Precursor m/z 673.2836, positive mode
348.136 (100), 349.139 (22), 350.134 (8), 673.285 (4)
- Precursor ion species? [2M+Na]+
- So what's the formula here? C15H23N3O3S
- Which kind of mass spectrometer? Bruker timsTOF Pro 2
- Which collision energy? 20 eV
- Collision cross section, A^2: 267.7
